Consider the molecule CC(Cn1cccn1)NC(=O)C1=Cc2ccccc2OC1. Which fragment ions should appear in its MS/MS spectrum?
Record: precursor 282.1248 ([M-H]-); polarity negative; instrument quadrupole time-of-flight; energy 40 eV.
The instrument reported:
HIGH (above 30% of base peak)	67.0303, 131.0506
MID (5-30%)	103.0550, 130.0418
CCS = 169.2
